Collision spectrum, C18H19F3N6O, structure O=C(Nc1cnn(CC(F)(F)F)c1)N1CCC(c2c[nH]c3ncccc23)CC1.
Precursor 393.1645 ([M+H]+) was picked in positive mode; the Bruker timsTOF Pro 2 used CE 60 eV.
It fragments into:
82.0656 31 C5H8N+
84.0809 14 C5H10N+
119.0607 100 C7H7N2+
120.0683 52
121.0763 65
122.0358 24 C5H4N3O+
130.0662 9
131.0608 27 C8H7N2+
132.0683 18
133.0759 9 C8H9N2+
144.0680 22
145.0767 39
147.0923 96
157.0767 13
159.0921 17 C10H11N2+
172.0332 14 C6H4F2N3O+
173.1082 9
192.0386 25 C6H5F3N3O+
200.0829 12 C11H10N3O+
202.1341 36 C12H16N3+
CCS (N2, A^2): 176.2
